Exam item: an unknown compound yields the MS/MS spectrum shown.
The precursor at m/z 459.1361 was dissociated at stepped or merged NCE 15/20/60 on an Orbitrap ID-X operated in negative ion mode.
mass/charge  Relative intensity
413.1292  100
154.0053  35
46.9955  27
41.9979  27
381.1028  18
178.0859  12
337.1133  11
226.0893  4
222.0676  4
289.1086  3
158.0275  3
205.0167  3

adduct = [M+HCOO]-
neutral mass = 414.1380
fragments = 413.1292 C19H26ClN2O4S-; 381.1028 C18H22ClN2O3S-; 337.1133 C17H22ClN2OS-; 46.9955 CH3S-; 41.9979 CNO-
neutral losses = CH2O2 (formic acid from the adduct) to 413.1292
formula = C19H27ClN2O4S
groups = ester; amide; methoxy; thioether; benzene ring; aryl chloride
smiles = COC(=O)C(CCSC)NC(=O)C(CC(C)C)NC(=O)c1ccc(Cl)cc1
